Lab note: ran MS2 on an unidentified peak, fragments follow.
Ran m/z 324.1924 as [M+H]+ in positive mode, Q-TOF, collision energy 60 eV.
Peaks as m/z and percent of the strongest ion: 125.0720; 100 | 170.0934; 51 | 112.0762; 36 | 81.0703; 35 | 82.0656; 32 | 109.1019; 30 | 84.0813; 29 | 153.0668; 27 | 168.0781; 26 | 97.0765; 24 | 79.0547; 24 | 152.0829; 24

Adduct [M+H]+ -> M = 324.1924 - 1.0073 = 323.1851 Da
23 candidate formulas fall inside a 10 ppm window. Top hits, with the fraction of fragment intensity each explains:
C9H25N9O2S -0.2 ppm, 82%
C16H25N3O4 +1.9 ppm, 100%
C14H27F2N3OS +2.6 ppm, 88%
C10H26N7O3P +5.1 ppm, 82%
C14H22FN7O -5.8 ppm, 100%
Fragment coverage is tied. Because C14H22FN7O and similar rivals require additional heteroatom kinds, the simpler C16H25N3O4 is chosen (+1.9 ppm; RDBE 6).
Which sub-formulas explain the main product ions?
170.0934 C7H12N3O2+, loss of C9H14O2
125.0720 C6H9N2O+, loss of C10H17NO3
112.0762 C6H10NO+, loss of C10H16N2O3
109.1019 C8H13+, loss of C8H13N3O4
84.0813 C5H10N+, loss of C11H16N2O4; tetrahydropyridinium (piperidine type)
82.0656 C5H8N+, loss of C11H18N2O4
81.0703 C6H9+, loss of C10H17N3O4
Fragment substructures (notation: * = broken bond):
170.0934 *N1CCC(c2n[nH]c(=O)o2)CC1
112.0762 *C(=O)N1CCC(*)CC1
84.0813 *C1CCN(*)CC1
82.0656 *C1CCN(*)CC1
Structure: o1c(C2CCN(C(=O)C3CCCOC3C(C)C)CC2)n[nH]c1=O (C16H25N3O4).
